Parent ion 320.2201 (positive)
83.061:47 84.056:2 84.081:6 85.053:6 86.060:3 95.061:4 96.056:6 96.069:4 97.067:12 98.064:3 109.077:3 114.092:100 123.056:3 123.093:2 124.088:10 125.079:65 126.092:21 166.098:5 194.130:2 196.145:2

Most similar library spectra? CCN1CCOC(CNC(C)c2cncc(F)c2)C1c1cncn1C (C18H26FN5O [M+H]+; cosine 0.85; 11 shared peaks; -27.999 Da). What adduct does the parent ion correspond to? [M+H]+. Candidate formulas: C15H25N7O (+2.4 ppm), C20H27F2N (+5.2 ppm), C16H30FNO4 (-9.6 ppm); 14 CHNOPSFCl formulas within 10 ppm. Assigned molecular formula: C15H25N7O. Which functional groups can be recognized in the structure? secondary amine, tertiary amine, morpholine, imidazole. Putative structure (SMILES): CCN1CCOC(CNCc2cnnn2C)C1c1cncn1C. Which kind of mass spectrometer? Bruker timsTOF Pro 2. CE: 40 eV. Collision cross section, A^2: 169.1.
